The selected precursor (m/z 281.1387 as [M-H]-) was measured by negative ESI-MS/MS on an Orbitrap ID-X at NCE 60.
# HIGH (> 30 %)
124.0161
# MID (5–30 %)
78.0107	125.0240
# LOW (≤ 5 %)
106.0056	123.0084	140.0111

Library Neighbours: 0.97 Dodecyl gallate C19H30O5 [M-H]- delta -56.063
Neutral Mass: 282.1467
Candidate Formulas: C9H23N4O4P (+1.0 ppm), C13H24F2O2S (-1.9 ppm), C15H22O5 (-2.6 ppm), C11H18F4N4 (-2.8 ppm); 8 CHNOPSFCl formulas within 5 ppm
Formula: C15H22O5
Class: Benzoic acids and derivatives
Name: Octyl gallate
Smiles: CCCCCCCCOC(=O)c1cc(O)c(O)c(O)c1
